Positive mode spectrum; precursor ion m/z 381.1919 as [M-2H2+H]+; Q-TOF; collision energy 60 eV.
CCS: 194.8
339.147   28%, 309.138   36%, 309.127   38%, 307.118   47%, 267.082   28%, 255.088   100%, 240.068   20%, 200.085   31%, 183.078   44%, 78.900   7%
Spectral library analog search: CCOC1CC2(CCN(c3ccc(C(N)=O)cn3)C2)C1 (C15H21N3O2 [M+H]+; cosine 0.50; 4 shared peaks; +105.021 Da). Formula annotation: C21H28N4O3. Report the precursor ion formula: C21H25N4O3+. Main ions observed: 339.147 C18H19N4O3+, 307.118 C17H15N4O2+, 255.088 C13H11N4O2+. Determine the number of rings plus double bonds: 10. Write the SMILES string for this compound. CCCOc1ccc2c(c1)CCN(C(=O)Nc1ccnn1CC1CCOC1)C2.
